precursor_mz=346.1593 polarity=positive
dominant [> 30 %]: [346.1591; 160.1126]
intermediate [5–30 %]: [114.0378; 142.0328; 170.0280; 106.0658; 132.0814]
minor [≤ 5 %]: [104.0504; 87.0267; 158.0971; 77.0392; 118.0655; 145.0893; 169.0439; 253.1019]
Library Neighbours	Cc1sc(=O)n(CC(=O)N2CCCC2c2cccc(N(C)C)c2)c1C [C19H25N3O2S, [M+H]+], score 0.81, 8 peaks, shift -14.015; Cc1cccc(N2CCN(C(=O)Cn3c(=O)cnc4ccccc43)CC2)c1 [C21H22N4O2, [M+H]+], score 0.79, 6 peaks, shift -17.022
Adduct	[M+H]+
Formula	C18H23N3O2S
Fragments	170.0280 C7H8NO2S+; 160.1126 C11H14N+; 142.0328 C6H8NOS+; 114.0378 C5H8NS+; 106.0658 C7H8N+
Diagnostic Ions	77.0392 = phenyl
Name	2-(4,5-dimethyl-2-oxo-2,3-dihydro-1,3-thiazol-3-yl)-N-(1-phenylpiperidin-4-yl)acetamide
Smiles	Cc1sc(=O)n(CC(=O)NC2CCN(c3ccccc3)CC2)c1C
Instrument	Bruker timsTOF Pro 2
Collision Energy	20/40/60 eV combined
Ccs	181.3
